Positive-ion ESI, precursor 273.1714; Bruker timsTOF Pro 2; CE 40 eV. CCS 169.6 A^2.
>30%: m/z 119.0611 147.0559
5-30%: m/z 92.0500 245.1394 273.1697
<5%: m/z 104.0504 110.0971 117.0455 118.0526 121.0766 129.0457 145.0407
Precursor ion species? [M+H]+. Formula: C15H20N4O. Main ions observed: 245.1394 C13H17N4O+, 147.0559 C8H7N2O+, 119.0611 C7H7N2+. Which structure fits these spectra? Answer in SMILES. NC1CN(C(=O)c2ccnc3c2CCN3)CC12CCC2.
